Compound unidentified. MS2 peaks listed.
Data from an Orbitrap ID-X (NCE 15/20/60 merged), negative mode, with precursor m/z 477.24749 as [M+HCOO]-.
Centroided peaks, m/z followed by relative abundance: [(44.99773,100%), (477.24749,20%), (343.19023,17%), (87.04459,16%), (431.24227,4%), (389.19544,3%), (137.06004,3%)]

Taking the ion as [M+HCOO]-, the neutral mass is 477.24749 - 44.9982 = 432.2493 Da.
Candidate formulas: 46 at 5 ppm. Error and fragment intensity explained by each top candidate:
C19H37N4O5P -2.0 ppm, 100%
C19H37FN6S2 -2.8 ppm, 100%
C15H34F2N6O6 -3.5 ppm, 98%
C12H37N10O3PS -3.6 ppm, 98%
C25H36O6 -4.4 ppm, 100%
Tied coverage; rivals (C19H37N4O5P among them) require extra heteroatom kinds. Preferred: C25H36O6, -4.4 ppm, RDBE 8.
Fragments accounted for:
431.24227 C25H35O6-, loss of formic acid from the adduct (CH2O2)
389.19544 C22H29O6-, loss of C4H8O2
343.19023 C21H27O4-, loss of C5H10O4
87.04459 C4H7O2-, loss of C22H30O6
44.99773 CHO2-, loss of C25H36O6
Rough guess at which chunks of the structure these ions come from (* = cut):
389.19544 *C(=O)OC1(C(=O)CO)CCC2C3CCC4=CC(=O)CCC4(C)C3C(O)CC21C
343.19023 *C1(C(=O)CO)CCC2C3CCC4=CC(=O)CCC4(C)C3C(O)CC21C
87.04459 *OC(=O)CCC
Answer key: hydrocortisone butyrate (C25H36O6); SMILES CCCC(=O)OC1(C(=O)CO)CCC2C3CCC4=CC(=O)CCC4(C)C3C(O)CC21C
Which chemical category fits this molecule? Lipids and lipid-like molecules > Steroids and steroid derivatives > Hydroxysteroids
